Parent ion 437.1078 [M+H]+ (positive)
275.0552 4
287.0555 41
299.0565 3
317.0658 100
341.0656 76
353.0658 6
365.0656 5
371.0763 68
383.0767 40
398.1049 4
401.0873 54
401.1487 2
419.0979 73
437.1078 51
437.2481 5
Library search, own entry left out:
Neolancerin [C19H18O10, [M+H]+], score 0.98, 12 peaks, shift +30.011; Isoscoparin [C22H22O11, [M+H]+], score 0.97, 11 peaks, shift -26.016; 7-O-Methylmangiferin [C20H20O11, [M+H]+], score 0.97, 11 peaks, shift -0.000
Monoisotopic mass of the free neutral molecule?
436.1006
Provide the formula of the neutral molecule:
C20H20O11
Detected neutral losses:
H2O (water) to 419.0979, H4O2 (two waters) to 401.0873
Chemical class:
1-benzopyrans
Elucidated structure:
COc1c(O)ccc2c(=O)c3c(O)c(C4OC(CO)C(O)C(O)C4O)c(O)cc3oc12
Proper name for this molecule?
Irisxanthone
Instrument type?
Orbitrap ID-X
Which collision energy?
NCE 15%
